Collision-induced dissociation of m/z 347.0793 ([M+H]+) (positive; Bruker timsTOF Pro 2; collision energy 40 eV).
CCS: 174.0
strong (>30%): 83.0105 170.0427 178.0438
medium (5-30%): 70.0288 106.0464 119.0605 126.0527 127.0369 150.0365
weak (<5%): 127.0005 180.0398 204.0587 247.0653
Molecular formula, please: C13H13F3N4O2S
What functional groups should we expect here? carbamate; thioether; benzene ring; trifluoromethyl
Suggested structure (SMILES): O=C(NCCSc1ncn(-c2ccccc2)n1)OCC(F)(F)F
